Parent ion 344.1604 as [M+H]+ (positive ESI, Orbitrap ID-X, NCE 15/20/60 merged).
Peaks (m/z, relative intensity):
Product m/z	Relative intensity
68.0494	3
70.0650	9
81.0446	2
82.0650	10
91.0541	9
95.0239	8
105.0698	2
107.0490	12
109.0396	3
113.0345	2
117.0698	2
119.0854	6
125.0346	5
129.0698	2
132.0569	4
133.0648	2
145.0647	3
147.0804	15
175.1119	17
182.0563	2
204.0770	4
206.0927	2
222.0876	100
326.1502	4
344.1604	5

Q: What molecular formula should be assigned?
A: C18H21N3O4
Q: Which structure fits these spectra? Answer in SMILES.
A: CCOc1ccc(C2CCCN2C(=O)Cn2ccc(C(=O)O)n2)cc1
